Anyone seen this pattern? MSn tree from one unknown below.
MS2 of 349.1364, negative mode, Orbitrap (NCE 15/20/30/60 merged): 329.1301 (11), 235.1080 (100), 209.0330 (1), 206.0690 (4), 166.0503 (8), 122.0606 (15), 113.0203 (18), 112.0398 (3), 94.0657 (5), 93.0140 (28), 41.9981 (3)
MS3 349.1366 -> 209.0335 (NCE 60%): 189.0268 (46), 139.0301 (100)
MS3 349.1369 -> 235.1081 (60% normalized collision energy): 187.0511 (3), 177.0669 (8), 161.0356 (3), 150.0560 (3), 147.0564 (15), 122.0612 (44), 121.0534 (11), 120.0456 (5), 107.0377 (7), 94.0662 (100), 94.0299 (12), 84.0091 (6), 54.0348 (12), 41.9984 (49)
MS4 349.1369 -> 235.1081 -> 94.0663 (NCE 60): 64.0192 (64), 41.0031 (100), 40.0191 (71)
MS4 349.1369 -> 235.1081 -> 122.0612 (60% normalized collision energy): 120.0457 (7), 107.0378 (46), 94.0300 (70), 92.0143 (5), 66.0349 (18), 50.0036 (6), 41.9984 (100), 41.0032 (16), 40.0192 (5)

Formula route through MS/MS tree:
C18H19F2N2O3- -(C6H4F2)-> C12H15N2O3- -(C6H7NO3)-> C6H8N-
C18H19F2N2O3- -(C6H4F2)-> C12H15N2O3- -(C5H7NO2)-> C7H8NO-
{"adduct": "[M-H]-", "formula": "C18H20F2N2O3", "smiles": "CCc1cc(C(=O)NC(CC)C(O)c2c(F)cccc2F)cc(=O)[nH]1"}
